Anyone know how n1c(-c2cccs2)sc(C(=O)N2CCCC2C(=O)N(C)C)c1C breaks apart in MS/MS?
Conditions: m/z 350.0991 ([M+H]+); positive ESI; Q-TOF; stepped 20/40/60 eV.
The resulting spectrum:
30-100%	350.100; 207.989
5-30%	305.042; 277.047; 209.985; 179.995; 138.968; 126.968; 110.007; 72.045; 70.995
0-5%	182.010; 181.991; 169.098; 141.103; 70.066
Collision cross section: 183.2
